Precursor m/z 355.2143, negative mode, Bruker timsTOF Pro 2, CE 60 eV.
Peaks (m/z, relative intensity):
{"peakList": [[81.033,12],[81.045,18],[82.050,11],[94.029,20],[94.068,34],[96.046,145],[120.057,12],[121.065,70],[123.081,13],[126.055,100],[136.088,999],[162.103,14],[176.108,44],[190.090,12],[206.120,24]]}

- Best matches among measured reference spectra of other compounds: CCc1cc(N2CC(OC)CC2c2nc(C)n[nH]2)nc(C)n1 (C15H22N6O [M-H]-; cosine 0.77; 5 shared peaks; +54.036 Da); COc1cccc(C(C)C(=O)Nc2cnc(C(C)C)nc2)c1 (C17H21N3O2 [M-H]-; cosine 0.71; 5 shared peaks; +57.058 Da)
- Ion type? [M-H]-
- MolecularFormula: C20H28N4O2
- Any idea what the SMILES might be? CCc1nc(C)cc(N2CCC3(NC(=O)C4C5COCC54)CCCC23)n1
